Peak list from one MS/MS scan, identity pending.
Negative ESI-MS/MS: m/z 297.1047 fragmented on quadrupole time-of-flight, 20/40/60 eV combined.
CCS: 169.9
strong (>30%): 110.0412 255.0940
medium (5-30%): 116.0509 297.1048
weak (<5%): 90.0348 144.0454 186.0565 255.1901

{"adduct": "[M-H]-", "formula": "C17H15FN2O2", "smiles": "c1cc(NC(=O)C2Cc3ccccc3N2C(C)=O)ccc1F"}
